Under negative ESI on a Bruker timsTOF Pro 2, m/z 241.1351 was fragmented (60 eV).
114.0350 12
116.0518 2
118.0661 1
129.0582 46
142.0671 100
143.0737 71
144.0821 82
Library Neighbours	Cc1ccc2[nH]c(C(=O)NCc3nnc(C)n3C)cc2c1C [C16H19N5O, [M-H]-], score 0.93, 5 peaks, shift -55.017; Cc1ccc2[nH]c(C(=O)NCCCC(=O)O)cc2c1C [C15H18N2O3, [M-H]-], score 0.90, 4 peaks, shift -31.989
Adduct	[M-H]-
Formula	C15H18N2O
Rdbe	8
Smiles	Cc1ccc2[nH]c(C(=O)NCC3CC3)cc2c1C
